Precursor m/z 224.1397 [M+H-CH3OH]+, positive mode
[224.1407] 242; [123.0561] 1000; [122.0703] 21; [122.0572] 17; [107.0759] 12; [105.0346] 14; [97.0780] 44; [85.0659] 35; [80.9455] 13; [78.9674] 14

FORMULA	C12H21N3O3
FRAGMENTS	123.0561 C6H7N2O+, 97.0780 C5H9N2+, 85.0659 C5H9O+
RDBE	4
SMILES	COCC(C)(CCO)NC(=O)c1cnn(C)c1C
INSTRUMENT	Bruker timsTOF Pro 2
COLLISION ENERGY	20/40/60 eV combined
CCS	149.2
